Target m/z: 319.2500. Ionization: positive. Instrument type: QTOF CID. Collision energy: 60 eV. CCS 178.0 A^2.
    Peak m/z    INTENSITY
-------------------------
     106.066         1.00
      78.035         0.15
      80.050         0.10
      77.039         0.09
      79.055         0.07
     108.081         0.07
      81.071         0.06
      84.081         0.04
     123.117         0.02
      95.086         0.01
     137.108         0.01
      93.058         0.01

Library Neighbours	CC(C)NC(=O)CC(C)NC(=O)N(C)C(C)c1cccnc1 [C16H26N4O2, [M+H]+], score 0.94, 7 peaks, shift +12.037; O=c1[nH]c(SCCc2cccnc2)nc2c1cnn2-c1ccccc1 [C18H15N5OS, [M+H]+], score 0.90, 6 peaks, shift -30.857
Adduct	[M+H]+
Candidate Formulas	C15H31FN4O2 (-1.2 ppm), C18H30N4O (+2.4 ppm), C17H35ClN2O (-3.4 ppm), C18H38S2 (+3.9 ppm), C17H34O5 (+6.6 ppm); 8 CHNOPSFCl formulas within 10 ppm
Formula	C18H30N4O
Fragments	106.066 C7H8N+; 80.050 C5H6N+; 78.035 C5H4N+
Groups	secondary amine, urea, pyridine, piperidine
Smiles	c1ccc(C(C)N(C)C(=O)NC2CC(C)(C)NC(C)(C)C2)cn1
